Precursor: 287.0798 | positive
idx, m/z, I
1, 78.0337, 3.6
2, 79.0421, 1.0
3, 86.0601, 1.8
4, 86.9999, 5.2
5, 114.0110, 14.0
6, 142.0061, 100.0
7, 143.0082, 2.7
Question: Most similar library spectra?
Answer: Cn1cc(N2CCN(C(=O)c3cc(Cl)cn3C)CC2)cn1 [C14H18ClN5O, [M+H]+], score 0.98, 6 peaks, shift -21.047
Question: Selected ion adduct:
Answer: [M+H]+
Question: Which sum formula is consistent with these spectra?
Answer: C12H15ClN2O4
Question: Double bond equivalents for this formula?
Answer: 6
Question: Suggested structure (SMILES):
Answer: Cn1cc(Cl)cc1C(=O)N1CCOCC1CC(=O)O
Question: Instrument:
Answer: Bruker timsTOF Pro 2
Question: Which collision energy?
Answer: 40 eV
Question: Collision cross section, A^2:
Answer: 223.7
